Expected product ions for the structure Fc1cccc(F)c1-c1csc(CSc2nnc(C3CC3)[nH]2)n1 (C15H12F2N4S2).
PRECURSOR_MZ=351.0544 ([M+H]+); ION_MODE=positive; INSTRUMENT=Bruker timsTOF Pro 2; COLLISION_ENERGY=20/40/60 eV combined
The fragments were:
351.055 <42>[C15H13F2N4S2+] 241.991 <5>[C10H6F2NS2+] 210.019 <42>[C10H6F2NS+] 170.000 <100> 127.035 <6> 110.072 <4>[C5H8N3+]
Ion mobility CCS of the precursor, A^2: 172.7
